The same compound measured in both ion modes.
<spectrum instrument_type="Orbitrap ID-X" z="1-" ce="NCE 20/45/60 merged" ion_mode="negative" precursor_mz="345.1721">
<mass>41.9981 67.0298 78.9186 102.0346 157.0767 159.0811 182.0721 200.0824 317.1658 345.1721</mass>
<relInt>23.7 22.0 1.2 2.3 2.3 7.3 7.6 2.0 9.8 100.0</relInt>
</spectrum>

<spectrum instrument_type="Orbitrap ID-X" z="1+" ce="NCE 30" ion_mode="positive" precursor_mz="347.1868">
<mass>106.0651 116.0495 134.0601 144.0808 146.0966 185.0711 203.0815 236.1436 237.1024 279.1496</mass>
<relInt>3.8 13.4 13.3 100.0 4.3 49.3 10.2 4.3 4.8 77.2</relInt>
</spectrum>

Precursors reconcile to 346.1794 from 345.1721 as [M-H]-, 346.1795 from 347.1868 as [M+H]+.
Q: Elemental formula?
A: C21H22N4O
Q: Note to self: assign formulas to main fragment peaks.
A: from the [M-H]- precursor, 182.0721 C11H8N3-, 67.0298 C3H3N2-, 41.9981 CNO-
Q: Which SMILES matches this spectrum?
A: c1cc(C=NNC(=O)c2cccc(Cn3cccn3)c2)ccc1C(C)C
